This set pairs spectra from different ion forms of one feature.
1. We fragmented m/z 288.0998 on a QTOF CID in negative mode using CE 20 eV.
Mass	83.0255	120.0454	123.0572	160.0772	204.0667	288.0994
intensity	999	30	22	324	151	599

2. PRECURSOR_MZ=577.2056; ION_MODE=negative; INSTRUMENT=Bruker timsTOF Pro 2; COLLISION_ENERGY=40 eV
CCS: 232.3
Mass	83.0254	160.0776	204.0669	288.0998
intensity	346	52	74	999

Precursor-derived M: 289.1071 from 288.0998 as [M-H]-, 289.1064 from 577.2056 as [2M-H]-.
Composition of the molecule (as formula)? C14H15N3O4. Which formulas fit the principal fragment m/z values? from the [2M-H]- precursor, 288.0998 C14H14N3O4-, 204.0669 C11H10NO3-, 160.0776 C10H10NO-, 83.0254 C3H3N2O-. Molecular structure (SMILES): CCC(NC(=O)c1cccc(C(=O)O)c1)c1noc(C)n1.
